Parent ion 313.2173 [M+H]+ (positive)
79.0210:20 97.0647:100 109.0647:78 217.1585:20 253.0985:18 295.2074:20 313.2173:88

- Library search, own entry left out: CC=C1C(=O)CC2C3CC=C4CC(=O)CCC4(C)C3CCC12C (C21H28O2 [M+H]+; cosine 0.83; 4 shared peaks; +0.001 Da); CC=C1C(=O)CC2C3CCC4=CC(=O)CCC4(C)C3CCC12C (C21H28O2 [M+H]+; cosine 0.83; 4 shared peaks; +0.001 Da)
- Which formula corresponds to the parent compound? C21H28O2
- Exercise: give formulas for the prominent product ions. 295.2074 C21H27O+, 217.1585 C15H21O+, 109.0647 C7H9O+, 97.0647 C6H9O+
- Output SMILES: CC(=O)C1=CCC2C3CCC4=CC(=O)CCC4(C)C3CCC12C
- Name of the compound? 16-Dehydroprogesterone
- Instrument: Orbitrap ID-X
- Which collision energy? NCE 20
